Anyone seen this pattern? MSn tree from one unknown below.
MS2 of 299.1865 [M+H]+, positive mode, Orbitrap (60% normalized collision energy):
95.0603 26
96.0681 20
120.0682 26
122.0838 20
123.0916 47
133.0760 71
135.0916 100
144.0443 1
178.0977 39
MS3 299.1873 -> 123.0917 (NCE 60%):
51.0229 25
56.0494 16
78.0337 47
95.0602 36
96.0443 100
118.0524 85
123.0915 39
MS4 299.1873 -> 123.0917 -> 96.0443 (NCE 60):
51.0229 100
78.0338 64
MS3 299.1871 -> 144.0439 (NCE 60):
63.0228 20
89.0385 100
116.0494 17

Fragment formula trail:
C17H23N4O+ -(C10H12N2O)-> C7H11N2+
C17H23N4O+ -(C8H17N3)-> C9H6NO+
Which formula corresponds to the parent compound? C17H22N4O
Elucidated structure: Cn1ccnc1C1CCN(C(=O)NCCc2ccccc2)C1
